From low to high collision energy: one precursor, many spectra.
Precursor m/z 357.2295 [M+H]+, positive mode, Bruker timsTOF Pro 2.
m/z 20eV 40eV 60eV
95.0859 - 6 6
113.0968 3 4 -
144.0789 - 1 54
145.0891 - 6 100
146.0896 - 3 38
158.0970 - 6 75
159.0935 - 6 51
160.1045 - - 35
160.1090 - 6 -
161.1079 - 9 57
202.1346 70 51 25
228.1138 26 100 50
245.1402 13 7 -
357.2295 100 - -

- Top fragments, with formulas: 245.1402 C13H17N4O+, 228.1138 C13H14N3O+, 202.1346 C12H16N3+
- what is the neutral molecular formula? C20H28N4O2
- SMILES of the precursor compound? O=C(Nc1cc(C)n(-c2cc(C)cc(C)c2)n1)NC(C)C1CCOCC1
